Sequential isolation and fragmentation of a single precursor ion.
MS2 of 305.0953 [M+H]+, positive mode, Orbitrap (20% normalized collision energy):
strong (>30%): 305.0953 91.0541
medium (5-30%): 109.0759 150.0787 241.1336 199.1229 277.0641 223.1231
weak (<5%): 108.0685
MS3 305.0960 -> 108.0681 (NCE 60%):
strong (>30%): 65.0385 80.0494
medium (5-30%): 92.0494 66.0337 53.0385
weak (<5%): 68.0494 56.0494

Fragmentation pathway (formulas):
C15H17N2O3S+ -(C9H9O3S)-> C6H8N2+
- Formula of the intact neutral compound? C15H16N2O3S
- Which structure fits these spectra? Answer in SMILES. Cc1ccnc(NC(=O)CS(=O)(=O)Cc2ccccc2)c1
